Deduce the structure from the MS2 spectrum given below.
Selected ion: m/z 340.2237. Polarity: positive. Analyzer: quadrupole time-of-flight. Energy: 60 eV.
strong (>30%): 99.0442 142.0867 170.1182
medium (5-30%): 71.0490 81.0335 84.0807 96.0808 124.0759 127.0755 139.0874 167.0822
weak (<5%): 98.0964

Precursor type [M+H]+; M(neutral) = 340.2237 - 1.0073 = 339.2164 Da.
Elemental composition C17H29N3O4 (+1.8 ppm, RDBE 5), picked from 23 formulas within 10 ppm.
Assign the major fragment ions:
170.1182 C9H16NO2+, loss of C8H14N2O2
167.0822 C8H11N2O2+, loss of C9H19NO2
142.0867 C7H12NO2+, loss of C10H18N2O2
139.0874 C7H11N2O+, loss of C10H19NO3
127.0755 C7H11O2+, loss of C10H19N3O2
124.0759 C7H10NO+, loss of C10H20N2O3
99.0442 C5H7O2+, loss of C12H23N3O2
96.0808 C6H10N+, loss of C11H20N2O4
71.0490 C4H7O+, loss of C13H23N3O3
Proposed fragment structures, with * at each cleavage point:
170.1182 *CN1CCCC(C(=O)OCC)C1
167.0822 *C(=O)NC(=O)NC1CCCCC1
139.0874 *NC(=O)NC1CCCCC1
124.0759 *C(=O)NC1CCCCC1
Hence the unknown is CCOC(=O)C1CCCN(CC(=O)NC(=O)NC2CCCCC2)C1, corresponding to C17H29N3O4.
